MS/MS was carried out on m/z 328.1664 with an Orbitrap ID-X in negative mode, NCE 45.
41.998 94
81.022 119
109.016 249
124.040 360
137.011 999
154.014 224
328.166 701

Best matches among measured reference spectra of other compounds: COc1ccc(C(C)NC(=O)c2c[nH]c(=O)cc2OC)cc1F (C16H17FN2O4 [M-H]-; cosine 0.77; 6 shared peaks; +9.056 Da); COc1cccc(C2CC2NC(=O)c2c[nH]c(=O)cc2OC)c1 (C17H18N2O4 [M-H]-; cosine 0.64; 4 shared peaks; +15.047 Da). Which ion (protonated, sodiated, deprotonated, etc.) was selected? [M-H]-. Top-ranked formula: C18H23N3O3. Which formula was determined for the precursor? C18H22N3O3-. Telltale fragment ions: 41.998 = cyanate. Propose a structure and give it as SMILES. c1cc(C2CCCCCN2C(=O)c2c[nH]c(=O)cc2OC)n(C)c1.
